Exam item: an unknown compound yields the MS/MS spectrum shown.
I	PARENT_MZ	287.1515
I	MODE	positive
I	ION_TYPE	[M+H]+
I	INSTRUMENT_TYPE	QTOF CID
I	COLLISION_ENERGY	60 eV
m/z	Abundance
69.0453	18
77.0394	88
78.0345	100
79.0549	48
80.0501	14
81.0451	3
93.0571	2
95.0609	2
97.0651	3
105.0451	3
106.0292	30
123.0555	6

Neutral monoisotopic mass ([M+H]+): 287.1515 - 1.0073 = 286.1442 Da
Mass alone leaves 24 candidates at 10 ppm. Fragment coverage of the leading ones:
C12H19FN4O3 +0.4 ppm, 100%
C8H18N10S +2.0 ppm, 100%
C15H18N4O2 +4.4 ppm, 100%
C10H19ClN8 +7.4 ppm, 100%
C10H16F2N8 -8.3 ppm, 100%
The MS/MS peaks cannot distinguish C15H18N4O2 from C8H18N10S. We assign C15H18N4O2 (+4.4 ppm error, RDBE 9).
Working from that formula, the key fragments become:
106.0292 C6H4NO+, loss of C9H15N3O
79.0549 C6H7+, loss of C9H12N4O2
78.0345 C5H4N+, loss of C10H15N3O2
77.0394 C6H5+, loss of C9H14N4O2
69.0453 C3H5N2+, loss of C12H14N2O2
Candidate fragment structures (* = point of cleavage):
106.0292 *C(=O)c1ccncc1
78.0345 *c1ccncc1
69.0453 *n1cccn1
The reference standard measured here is rac-N-[(1R,2R)-2-hydroxy-4-[(1H-pyrazol-1-yl)methyl]cyclopentyl]pyridine-4-carboxamide, C15H18N4O2, O=C(NC1CC(Cn2cccn2)CC1O)c1ccncc1.
